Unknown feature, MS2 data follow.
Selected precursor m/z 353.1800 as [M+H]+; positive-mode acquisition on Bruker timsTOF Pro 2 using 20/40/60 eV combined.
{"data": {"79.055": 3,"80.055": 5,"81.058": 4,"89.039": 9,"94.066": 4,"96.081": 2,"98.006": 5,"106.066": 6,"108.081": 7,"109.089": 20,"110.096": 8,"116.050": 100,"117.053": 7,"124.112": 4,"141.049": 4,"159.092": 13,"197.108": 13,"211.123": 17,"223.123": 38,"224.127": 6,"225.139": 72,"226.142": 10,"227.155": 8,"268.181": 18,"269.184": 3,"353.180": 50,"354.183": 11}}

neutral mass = 352.1722
precursor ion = C20H25N4S+
fragments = 225.139 C15H17N2+, 223.123 C15H15N2+, 116.050 C8H6N+
formula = C20H24N4S
rdbe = 11
groups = tertiary amine, nitrile, benzene ring, piperidine, thiazole
smiles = CN(Cc1nccs1)C1CC12CCN(Cc1ccc(C#N)cc1)CC2
